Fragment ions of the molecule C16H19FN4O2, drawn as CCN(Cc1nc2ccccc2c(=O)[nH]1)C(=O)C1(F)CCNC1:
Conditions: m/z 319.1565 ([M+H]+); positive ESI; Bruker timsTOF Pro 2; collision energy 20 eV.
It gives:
319.157	100
204.114	48
299.152	25
270.125	21
302.133	12
282.126	8
96.046	7
Ion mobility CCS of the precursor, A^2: 169.3
